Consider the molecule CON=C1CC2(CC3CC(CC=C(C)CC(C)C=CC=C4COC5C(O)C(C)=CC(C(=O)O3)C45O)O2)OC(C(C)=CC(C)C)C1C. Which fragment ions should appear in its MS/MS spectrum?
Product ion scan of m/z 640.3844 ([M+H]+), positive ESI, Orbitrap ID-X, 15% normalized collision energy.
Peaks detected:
145.0649   19 / 164.1436   29 C11H18N+ / 166.1592   51 C11H20N+ / 196.1698   19 C12H22NO+ / 199.1120   100 / 218.1542   52 C14H20NO+ / 416.2610   21 / 498.2869   18 C29H40NO6+
